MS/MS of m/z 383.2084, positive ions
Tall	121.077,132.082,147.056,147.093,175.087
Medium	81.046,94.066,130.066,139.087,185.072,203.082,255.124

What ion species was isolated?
[M+H]+
Composition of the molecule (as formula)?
C21H26N4O3
What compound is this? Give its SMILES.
CC(C)n1cc(C2OCCC2C(=O)Nc2ccc3c(c2)CCCC(=O)N3)cn1
Instrument:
Bruker timsTOF Pro 2
CE:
60 eV
Collision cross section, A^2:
209.8
